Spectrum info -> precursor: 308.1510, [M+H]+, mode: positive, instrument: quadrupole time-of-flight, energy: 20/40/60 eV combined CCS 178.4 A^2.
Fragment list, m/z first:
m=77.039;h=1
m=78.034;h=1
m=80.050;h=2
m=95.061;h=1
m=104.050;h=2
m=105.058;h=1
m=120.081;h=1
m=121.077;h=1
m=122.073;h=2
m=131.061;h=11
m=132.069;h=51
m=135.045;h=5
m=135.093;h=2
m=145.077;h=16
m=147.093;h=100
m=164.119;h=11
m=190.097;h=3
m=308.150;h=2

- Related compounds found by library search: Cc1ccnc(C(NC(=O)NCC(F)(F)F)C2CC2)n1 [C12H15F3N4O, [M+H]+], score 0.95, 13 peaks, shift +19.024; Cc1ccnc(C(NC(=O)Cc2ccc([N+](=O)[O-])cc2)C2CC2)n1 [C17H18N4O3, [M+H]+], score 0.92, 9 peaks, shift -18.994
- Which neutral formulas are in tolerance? C17H17N5O (+1.3 ppm), C9H21N7O3S (+3.5 ppm), C14H21N5OS (-9.6 ppm); 25 CHNOPSFCl formulas within 10 ppm
- what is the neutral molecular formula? C17H17N5O
- SMILES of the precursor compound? Cc1ccnc(C(NC(=O)Nc2ccc(C#N)cc2)C2CC2)n1
